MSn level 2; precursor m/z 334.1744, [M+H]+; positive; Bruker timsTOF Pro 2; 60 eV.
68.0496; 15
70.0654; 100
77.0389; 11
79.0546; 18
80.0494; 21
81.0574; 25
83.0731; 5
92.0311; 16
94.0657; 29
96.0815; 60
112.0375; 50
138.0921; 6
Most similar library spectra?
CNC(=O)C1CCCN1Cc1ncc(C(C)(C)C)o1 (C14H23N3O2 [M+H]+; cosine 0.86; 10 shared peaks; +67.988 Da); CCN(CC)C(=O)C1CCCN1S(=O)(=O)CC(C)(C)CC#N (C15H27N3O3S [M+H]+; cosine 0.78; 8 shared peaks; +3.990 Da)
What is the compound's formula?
C15H22F3N3O2
Which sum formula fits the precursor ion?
C15H23F3N3O2+
Proposed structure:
CC(C)(C)c1cnc(CN2CCCC2C(=O)NCC(F)(F)F)o1
